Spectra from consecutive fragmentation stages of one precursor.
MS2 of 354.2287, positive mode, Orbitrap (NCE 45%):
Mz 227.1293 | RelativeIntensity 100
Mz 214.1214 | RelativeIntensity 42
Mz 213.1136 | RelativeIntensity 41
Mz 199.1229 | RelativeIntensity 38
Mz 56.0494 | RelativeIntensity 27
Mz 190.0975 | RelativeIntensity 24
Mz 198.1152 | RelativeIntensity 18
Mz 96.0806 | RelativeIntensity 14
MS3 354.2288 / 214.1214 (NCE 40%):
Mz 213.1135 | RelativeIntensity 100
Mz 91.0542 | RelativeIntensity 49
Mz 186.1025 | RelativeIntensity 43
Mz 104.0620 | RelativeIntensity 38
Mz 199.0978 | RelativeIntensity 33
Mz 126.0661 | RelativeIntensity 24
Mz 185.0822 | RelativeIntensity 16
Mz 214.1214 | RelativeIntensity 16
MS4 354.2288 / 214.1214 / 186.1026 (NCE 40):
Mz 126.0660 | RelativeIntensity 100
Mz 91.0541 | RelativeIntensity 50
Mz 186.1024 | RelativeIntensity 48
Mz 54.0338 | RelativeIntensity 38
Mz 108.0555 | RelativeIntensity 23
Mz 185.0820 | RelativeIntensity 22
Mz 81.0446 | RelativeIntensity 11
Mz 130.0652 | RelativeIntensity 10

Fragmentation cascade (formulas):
C20H28N5O+, minus C8H14NO gives C12H14N4+, minus CH2N gives C11H12N3+
Which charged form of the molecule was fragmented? [M+H]+. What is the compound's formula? C20H27N5O. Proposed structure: C1Cn2c(Cc3ccccc3)nnc2CN1CC(=O)N1CCCCC1C.
